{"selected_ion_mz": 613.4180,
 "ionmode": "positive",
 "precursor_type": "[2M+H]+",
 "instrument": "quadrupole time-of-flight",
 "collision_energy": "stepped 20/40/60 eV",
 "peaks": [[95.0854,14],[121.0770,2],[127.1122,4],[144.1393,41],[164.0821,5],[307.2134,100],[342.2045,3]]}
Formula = C16H26N4O2
Groups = methoxy; urea; pyrazole
Smiles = COCC1CCC(NC(=O)NC2CCc3cn[nH]c3C2)CC1
